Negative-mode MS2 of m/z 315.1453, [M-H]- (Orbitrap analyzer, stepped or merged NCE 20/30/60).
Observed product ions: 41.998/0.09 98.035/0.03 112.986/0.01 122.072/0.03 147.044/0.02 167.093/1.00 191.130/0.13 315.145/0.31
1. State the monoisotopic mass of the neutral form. 316.1535
2. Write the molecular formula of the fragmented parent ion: C16H19N4O3-
3. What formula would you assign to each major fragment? 167.093 C7H11N4O-; 41.998 CNO-
4. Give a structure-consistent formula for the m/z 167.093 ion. C7H11N4O-
5. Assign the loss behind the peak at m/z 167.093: C9H8O2
6. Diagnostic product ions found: 41.998 = cyanate
7. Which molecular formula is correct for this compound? C16H20N4O3
8. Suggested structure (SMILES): Cc1ccc(CC(=O)N2CCCC(c3n[nH]c(=O)[nH]3)C2)cc1O
